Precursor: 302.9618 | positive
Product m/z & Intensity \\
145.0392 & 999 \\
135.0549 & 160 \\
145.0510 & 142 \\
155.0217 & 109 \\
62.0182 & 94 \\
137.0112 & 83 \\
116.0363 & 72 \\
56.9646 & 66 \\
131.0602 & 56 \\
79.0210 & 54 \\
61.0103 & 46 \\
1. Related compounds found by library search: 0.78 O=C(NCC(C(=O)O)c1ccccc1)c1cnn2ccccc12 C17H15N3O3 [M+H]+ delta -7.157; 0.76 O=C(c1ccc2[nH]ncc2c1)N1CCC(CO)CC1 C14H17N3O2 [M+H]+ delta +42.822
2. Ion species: [M+H]+
3. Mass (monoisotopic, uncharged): 301.9552
4. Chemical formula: C9H7IN2O2
5. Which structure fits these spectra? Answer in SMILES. COC(=O)c1cccc2n[nH]c(I)c12
6. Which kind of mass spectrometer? Orbitrap ID-X
7. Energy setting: NCE 60
